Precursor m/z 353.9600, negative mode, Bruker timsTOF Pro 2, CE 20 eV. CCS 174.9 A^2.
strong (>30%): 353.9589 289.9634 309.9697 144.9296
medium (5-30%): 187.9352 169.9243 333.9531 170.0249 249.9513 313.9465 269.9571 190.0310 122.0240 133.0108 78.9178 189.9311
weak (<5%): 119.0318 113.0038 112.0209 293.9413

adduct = [M-H]-
neutral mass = 354.9667
precursor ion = C11H8BrF3NO4-
fragments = 309.9697 C10H8BrF3NO2-; 289.9634 C10H7BrF2NO2-; 144.9296 C4H2BrO-
neutral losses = CO2 (carbon dioxide) to 309.9697
formula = C11H9BrF3NO4
rdbe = 6
groups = carboxylic acid, amide, pyrrolidine, furan, trifluoromethyl, aryl bromide
smiles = O=C(O)C1CN(C(=O)c2occc2Br)CC1C(F)(F)F
